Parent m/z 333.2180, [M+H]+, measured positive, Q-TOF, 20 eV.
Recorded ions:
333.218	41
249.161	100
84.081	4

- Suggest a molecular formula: C19H28N2O3
- Note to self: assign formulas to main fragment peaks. 249.161 C14H21N2O2+; 84.081 C5H10N+
- Identify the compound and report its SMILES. Cc1ccc(OCC(=O)NC2CCN(C(=O)CC(C)C)CC2)cc1
